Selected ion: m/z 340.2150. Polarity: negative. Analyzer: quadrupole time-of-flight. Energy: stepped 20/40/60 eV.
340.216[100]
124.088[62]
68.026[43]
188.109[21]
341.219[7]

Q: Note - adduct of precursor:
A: [M-H]-
Q: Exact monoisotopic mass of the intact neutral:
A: 341.2216
Q: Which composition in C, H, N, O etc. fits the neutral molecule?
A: C19H27N5O
Q: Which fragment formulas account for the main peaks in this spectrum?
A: 188.109 C12H14NO-, 124.088 C6H10N3-, 68.026 C2H2N3-
Q: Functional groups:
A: urea, benzene ring, piperidine
Q: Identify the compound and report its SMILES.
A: CC(C)c1ccc(C(C)NC(=O)N2CCC(n3cncn3)CC2)cc1
